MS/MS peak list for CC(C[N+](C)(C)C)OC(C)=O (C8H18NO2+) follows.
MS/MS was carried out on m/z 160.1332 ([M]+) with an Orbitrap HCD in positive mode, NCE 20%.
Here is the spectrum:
43.0176 | 17.6 "C2H3O+" / 60.0804 | 3.5 "C3H10N+" / 80.0242 | 5.4 / 101.0593 | 100.0 "C5H9O2+" / 160.1330 | 16.5 "C8H18NO2+"
